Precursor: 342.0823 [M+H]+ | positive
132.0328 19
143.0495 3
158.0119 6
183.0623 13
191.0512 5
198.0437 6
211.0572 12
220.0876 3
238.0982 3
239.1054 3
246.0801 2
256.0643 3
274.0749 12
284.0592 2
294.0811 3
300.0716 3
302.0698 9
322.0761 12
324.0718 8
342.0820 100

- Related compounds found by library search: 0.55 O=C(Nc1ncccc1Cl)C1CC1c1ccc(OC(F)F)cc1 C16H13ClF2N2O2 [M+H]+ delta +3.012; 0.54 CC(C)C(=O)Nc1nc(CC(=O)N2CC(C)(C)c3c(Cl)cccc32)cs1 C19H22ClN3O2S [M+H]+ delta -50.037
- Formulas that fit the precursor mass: C15H14ClF2N3O2 (+2.2 ppm), C16H15N5S2 (-5.5 ppm), C7H15F4N5O4S (-9.0 ppm); 89 CHNOPSFCl formulas within 10 ppm
- Suggest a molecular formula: C15H14ClF2N3O2
- Structure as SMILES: Cn1cc(Cl)c(NC(=O)C2CC2c2ccc(OC(F)F)cc2)n1
- Instrument: Bruker timsTOF Pro 2
- CE: 20 eV
- Collision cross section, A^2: 183.3
